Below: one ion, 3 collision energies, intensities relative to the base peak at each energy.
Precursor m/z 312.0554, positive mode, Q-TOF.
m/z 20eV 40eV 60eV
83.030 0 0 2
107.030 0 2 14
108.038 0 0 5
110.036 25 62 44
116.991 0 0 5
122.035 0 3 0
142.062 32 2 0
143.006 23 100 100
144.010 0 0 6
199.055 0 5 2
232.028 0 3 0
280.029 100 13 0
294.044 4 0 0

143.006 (C7H5ClF+) becomes the base peak at high energy, while 280.029 (C12H8ClFN3O2+) holds that role at low energy.
Adduct	[M+H]+
Formula	C13H11ClFN3O3
Smiles	COC(=O)c1n[nH]cc1NC(=O)Cc1c(F)cccc1Cl
